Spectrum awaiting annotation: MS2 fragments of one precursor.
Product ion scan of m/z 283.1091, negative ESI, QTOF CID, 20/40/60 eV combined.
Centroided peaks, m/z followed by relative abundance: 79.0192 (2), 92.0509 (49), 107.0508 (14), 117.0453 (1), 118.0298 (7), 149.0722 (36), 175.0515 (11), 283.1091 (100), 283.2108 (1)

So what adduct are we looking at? [M-H]-
Determine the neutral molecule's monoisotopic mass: 284.1161
Determine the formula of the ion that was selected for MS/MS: C16H15N2O3-
Peak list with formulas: 175.0515 C9H7N2O2-, 149.0722 C8H9N2O-, 118.0298 C7H4NO-, 107.0508 C7H7O-, 92.0509 C6H6N-
Which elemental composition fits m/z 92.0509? C6H6N-
Loss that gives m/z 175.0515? C7H8O
Empirical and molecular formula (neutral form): C16H16N2O3
IHD? 10
Structural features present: amide; benzene ring; furan
Write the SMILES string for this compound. CNC(=O)c1ccc(NC(=O)c2ccoc2C2CC2)cc1
Name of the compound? 2-cyclopropyl-N-[4-(methylcarbamoyl)phenyl]furan-3-carboxamide
